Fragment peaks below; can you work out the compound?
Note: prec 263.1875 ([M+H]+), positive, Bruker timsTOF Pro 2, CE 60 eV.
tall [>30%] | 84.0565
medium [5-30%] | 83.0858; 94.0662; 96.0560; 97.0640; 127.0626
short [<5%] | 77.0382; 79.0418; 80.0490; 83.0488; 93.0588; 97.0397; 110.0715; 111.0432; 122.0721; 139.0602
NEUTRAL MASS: 262.1794
PRECURSOR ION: C14H23N4O+
FRAGMENTS: 127.0626 C4H7N4O+; 84.0565 C3H6N3+; 83.0858 C6H11+
FORMULA: C14H22N4O
RDBE: 6
GROUPS: amide
SMILES: Cn1nncc1C(=O)N(CC1CC1)C1CCCCC1
NAME: N-cyclohexyl-N-(cyclopropylmethyl)-1-methyl-1H-1,2,3-triazole-5-carboxamide
